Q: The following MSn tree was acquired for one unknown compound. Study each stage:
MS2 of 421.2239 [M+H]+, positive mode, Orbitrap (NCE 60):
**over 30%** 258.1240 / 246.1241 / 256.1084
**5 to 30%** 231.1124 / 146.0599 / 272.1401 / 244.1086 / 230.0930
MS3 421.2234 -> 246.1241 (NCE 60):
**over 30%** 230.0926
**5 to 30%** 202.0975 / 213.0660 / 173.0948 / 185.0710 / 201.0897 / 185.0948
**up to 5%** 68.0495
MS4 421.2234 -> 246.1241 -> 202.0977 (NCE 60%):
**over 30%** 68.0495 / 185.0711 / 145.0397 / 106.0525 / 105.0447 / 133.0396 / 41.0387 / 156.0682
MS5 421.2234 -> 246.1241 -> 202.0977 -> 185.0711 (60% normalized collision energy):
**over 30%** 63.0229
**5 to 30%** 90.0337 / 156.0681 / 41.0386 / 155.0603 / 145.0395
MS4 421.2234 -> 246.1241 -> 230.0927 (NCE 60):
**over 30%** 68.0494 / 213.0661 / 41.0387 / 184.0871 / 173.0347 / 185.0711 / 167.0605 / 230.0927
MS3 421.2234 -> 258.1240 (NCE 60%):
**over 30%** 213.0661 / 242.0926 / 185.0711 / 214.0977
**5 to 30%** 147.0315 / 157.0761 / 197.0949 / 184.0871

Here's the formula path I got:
C24H29N4O3+ -(C11H13NO)-> C13H16N3O2+ -(C2H4O)-> C11H12N3O+ -(H3N)-> C11H9N2O+
C24H29N4O3+ -(C11H13NO)-> C13H16N3O2+ -(CH4)-> C12H12N3O2+
C24H29N4O3+ -(C10H13NO)-> C14H16N3O2+
Formula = C24H28N4O3
Class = Diazinanes / Piperazines
Smiles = COc1cc2nc(C3CC3)nc(N3CCN(c4ccccc4OC)CC3)c2cc1OC
